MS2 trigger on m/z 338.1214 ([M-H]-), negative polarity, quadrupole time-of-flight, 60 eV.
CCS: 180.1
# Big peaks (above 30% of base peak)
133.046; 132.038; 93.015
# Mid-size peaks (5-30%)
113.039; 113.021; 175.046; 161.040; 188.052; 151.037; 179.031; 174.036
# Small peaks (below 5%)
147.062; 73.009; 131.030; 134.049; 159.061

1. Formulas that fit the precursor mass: C17H19F2NO4 (+1.4 ppm), C15H21F4NOS (+2.0 ppm), C17H22FNO3S (-5.2 ppm), C17H20ClF2N3 (-8.0 ppm); 53 CHNOPSFCl formulas within 10 ppm
2. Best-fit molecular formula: C17H19F2NO4
3. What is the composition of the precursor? C17H18F2NO4-
4. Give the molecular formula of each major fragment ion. 133.046 C9H6F-; 132.038 C9H5F-; 113.039 C9H5-; 113.021 C6H3F2-; 93.015 C6H2F-
5. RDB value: 8
6. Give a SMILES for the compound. C1COCCC1N(CC(=O)O)C(=O)C1CC1c1ccc(F)cc1F
